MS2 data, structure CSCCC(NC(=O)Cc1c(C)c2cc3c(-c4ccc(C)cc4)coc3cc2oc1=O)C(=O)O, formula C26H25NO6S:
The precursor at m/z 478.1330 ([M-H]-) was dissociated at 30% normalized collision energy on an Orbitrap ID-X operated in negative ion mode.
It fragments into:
>30% | 46.995 [CH3S-]	148.043 [C5H10NO2S-]	303.101 [C20H15O3-]
5-30% | 136.039	174.022 [C6H8NO3S-]	184.042
<5% | 82.029 [C4H4NO-]	100.040 [C4H6NO2-]	342.148 [C23H20NO2-]	434.141 [C25H24NO4S-]
